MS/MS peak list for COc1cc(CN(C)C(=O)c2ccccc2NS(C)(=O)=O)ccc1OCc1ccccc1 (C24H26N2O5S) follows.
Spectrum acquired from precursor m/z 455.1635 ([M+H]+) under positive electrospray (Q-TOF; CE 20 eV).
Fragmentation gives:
mz,intensity,formula
227.107,100,C15H15O2+
91.055,54,C7H7+
195.081,16,C14H11O+
319.110,10,C16H19N2O3S+
241.064,3,
229.064,2,C9H13N2O3S+
Collision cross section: 193.1
